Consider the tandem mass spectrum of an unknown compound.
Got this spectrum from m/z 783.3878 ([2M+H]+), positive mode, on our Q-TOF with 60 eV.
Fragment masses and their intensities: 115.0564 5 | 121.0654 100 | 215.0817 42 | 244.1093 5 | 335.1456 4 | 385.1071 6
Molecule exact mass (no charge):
391.1896
Major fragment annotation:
244.1093 C13H14N3O2+, 215.0817 C12H11N2O2+, 121.0654 C8H9O+
Formula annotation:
C23H25N3O3
How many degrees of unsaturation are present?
13
Functional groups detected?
amide, methoxy, benzene ring, pyrazole
Give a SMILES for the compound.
COc1ccc(Cn2cc(C(=O)NCC3CCOC3c3ccccc3)cn2)cc1
So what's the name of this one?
1-[(4-methoxyphenyl)methyl]-N-{[(2R,3S)-2-phenyloxolan-3-yl]methyl}-1H-pyrazole-4-carboxamide
